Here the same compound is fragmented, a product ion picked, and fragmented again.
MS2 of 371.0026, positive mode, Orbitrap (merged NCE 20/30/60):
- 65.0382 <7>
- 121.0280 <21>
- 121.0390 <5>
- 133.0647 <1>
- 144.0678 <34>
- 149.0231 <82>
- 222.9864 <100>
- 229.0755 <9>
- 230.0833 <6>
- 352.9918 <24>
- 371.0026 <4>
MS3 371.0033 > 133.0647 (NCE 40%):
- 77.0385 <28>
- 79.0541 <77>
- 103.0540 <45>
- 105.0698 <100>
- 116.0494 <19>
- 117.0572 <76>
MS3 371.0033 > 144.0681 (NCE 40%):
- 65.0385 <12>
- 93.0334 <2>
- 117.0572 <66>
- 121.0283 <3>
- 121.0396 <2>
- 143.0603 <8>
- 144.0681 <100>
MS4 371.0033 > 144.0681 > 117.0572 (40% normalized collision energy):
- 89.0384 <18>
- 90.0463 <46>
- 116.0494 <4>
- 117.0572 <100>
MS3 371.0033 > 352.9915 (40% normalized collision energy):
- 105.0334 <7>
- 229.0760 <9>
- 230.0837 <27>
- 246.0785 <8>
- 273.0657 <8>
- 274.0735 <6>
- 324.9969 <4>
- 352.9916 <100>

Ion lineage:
C17H12BrN2O3+ -(C8H4BrO3)-> C9H8N2+ -(CHN)-> C8H7N+
C17H12BrN2O3+ -(H2O)-> C17H10BrN2O2+
What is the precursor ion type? [M+H]+
What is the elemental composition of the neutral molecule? C17H11BrN2O3
Predicted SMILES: O=C(O)c1ccccc1C(=O)Nc1ccc(Br)c2cccnc12
